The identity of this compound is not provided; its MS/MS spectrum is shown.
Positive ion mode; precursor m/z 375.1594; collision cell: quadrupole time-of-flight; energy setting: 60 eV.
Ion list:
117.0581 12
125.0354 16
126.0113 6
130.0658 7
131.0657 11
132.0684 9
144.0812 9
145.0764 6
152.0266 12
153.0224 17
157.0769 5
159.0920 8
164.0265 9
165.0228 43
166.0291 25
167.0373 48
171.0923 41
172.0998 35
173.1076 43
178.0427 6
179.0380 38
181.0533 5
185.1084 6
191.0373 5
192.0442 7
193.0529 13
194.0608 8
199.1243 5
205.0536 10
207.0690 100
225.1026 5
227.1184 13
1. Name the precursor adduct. [M+H]+
2. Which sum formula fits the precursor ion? C19H24ClN4O2+
3. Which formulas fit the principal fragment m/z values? 207.0690 C11H12ClN2+, 173.1076 C11H13N2+, 171.0923 C11H11N2+, 167.0373 C8H8ClN2+, 165.0228 C8H6ClN2+
4. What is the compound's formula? C19H23ClN4O2
5. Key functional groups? amide; aniline nitrogen; benzene ring; aryl chloride
6. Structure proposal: CC(C)c1noc(CCC(=O)N2CCN(C3CC3)c3ccc(Cl)cc32)n1
